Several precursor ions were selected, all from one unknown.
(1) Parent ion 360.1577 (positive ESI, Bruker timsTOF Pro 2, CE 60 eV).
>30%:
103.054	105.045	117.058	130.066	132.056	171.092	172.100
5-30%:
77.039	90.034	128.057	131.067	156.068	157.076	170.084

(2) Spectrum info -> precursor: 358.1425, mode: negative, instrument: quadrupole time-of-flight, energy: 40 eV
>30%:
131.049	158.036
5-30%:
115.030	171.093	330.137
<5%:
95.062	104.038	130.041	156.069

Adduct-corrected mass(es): 359.1504 from 360.1577 as [M+H]+; 359.1498 from 358.1425 as [M-H]-.
formula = C19H17N7O
fragments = from the [M-H]- precursor, 171.093 C11H11N2-, 156.069 C10H8N2-, 130.041 C7H4N3-, 95.062 C5H7N2-
smiles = Cc1cc(C)n(-c2ccc(C(=O)Nc3ccc(-n4cnnn4)cc3)cc2)n1
